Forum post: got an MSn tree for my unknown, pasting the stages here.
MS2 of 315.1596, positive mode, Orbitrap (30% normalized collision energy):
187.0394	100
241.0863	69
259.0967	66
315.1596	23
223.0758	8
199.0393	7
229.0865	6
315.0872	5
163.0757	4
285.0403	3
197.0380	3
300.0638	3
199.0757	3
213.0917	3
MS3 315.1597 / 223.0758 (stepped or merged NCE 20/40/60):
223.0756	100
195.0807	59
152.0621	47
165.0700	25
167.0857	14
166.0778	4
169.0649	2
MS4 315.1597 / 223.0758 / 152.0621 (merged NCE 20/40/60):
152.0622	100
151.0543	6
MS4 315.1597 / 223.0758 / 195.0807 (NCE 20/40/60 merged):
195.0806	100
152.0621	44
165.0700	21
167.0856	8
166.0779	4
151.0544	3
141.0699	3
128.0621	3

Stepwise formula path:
C19H23O4+, minus C4H12O2 gives C15H11O2+, minus C3H3O2 gives C12H8+
C19H23O4+, minus C4H12O2 gives C15H11O2+, minus CO gives C14H11O+
1. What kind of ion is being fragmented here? [M+H]+
2. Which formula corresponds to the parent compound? C19H22O4
3. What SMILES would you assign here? CC(C)=CCc1c2c(cc3ccc(=O)oc13)CC(C(C)(C)O)O2
